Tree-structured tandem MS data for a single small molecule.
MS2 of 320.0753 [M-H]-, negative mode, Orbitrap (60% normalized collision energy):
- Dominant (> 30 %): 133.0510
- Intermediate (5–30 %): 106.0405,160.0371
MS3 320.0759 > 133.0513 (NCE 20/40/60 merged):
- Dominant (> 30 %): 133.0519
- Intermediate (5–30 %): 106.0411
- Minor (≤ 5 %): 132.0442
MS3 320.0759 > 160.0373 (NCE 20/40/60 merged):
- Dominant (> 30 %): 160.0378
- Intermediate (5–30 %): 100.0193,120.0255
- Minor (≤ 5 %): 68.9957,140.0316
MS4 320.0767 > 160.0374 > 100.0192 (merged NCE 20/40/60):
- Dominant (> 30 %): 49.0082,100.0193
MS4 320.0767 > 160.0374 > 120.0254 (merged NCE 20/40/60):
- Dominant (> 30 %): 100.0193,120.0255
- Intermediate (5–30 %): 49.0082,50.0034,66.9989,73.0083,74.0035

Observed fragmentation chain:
C14H9F3N5O- -(C8H4F3NO)-> C6H5N4-
C14H9F3N5O- -(C7H4N4O)-> C7H5F3N- -(F3H3)-> C7H2N-
C14H9F3N5O- -(C7H4N4O)-> C7H5F3N- -(F2H2)-> C7H3FN-
FORMULA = C14H10F3N5O
SMILES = N(C(=O)Nc1cccn2ncnc12)c1cccc(C(F)(F)F)c1
NAME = 3-{[1,2,4]TRIAZOLO[1,5-A]PYRIDIN-8-YL}-1-[3-(TRIFLUOROMETHYL)PHENYL]UREA
